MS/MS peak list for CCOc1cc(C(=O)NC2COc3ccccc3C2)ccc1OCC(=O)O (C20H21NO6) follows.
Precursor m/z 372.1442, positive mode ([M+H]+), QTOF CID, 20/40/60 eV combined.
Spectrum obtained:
strong (>30%): 223.0610
medium (5-30%): 105.0704 137.0239 149.0242 165.0552 195.0295 372.1447
weak (<5%): 133.0655
